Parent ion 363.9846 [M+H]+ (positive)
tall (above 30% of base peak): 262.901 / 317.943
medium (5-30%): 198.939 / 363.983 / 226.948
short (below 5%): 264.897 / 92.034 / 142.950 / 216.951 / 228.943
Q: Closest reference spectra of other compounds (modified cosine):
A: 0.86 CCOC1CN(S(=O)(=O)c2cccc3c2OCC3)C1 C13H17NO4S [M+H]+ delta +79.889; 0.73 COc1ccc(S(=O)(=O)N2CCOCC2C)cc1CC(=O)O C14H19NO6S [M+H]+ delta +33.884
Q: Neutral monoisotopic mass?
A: 362.9776
Q: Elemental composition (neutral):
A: C12H14BrNO5S
Q: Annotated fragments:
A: 317.943 C10H9BrNO4S+, 262.901 C7H4BrO4S+, 198.939 C7H4BrO2+
Q: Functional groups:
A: carboxylic acid, sulfonamide, benzene ring, aryl bromide
Q: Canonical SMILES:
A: CCOC1CN(S(=O)(=O)c2ccc(C(=O)O)c(Br)c2)C1
Q: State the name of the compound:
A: 2-bromo-4-[(3-ethoxyazetidin-1-yl)sulfonyl]benzoic acid
Q: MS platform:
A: Bruker timsTOF Pro 2
Q: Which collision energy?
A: 20 eV
Q: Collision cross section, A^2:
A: 173.7
